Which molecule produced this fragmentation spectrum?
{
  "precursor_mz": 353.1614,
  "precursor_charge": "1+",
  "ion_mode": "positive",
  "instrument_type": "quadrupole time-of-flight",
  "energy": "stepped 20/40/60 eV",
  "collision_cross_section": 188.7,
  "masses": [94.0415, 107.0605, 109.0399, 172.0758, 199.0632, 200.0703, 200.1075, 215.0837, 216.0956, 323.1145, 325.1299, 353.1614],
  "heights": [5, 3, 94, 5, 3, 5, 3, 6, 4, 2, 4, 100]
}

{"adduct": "[M+H]+", "formula": "C19H20N4O3", "name": "N-{[2-(4-ethoxyphenoxy)pyridin-4-yl]methyl}-1-methyl-1H-pyrazole-4-carboxamide", "smiles": "CCOc1ccc(Oc2cc(CNC(=O)c3cnn(C)c3)ccn2)cc1"}
